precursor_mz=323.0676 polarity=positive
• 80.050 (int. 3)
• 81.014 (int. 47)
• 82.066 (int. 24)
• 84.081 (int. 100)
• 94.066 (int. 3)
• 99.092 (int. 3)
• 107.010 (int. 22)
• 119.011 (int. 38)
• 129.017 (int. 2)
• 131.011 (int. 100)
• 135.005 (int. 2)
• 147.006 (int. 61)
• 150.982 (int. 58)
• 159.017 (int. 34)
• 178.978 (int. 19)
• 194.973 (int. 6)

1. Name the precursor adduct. [M+H]+
2. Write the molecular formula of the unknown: C12H13F3N2O3S
3. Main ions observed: 194.973 C6H2F3O2S+; 178.978 C6H2F3OS+; 150.982 C5H2F3S+; 131.011 C6H2F3+; 99.092 C5H11N2+; 84.081 C5H10N+; 82.066 C5H8N+; 80.050 C5H6N+
4. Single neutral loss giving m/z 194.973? C6H12N2O
5. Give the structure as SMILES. O=C1NCCCCC1NS(=O)(=O)c1ccc(F)c(F)c1F
6. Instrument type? Bruker timsTOF Pro 2
7. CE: 60 eV
8. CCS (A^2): 163.5
